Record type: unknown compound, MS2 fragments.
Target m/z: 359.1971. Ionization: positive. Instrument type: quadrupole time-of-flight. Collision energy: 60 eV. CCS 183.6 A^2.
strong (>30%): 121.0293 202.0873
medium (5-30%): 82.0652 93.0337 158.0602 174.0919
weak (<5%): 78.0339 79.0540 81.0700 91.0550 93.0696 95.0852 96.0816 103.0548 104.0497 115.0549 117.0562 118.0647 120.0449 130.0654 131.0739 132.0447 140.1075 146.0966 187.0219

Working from [M+H]+: M = 359.1971 - 1.0073 = 358.1898 Da.
Searched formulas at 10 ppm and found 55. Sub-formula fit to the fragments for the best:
C20H26N2O4 +1.6 ppm, 99%
C18H31O5P -3.0 ppm, 86%
C14H27N6O3P +4.5 ppm, 71%
C18H23FN6O -5.3 ppm, 99%
C11H25F3N8S +6.5 ppm, 84%
Tie-break: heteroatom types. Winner C20H26N2O4 (+1.6 ppm, RDBE 9); runner-up C18H23FN6O needs more element kinds.
Top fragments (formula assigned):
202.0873 C12H12NO2+, loss of C8H15NO2
174.0919 C11H12NO+, loss of C9H15NO3
158.0602 C10H8NO+, loss of C10H19NO3
93.0337 C6H5O+, loss of C14H22N2O3
82.0652 C5H8N+, loss of C15H19NO4
Substructure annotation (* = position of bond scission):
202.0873 *C(=O)c1ccc(N2CCCCC2=O)cc1
174.0919 *c1ccc(N2CCCCC2=O)cc1
82.0652 *C1CCCN(*)C1
Record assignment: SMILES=O=C(O)CCC1CCCN(C(=O)c2ccc(N3CCCCC3=O)cc2)C1; formula=C20H26N2O4
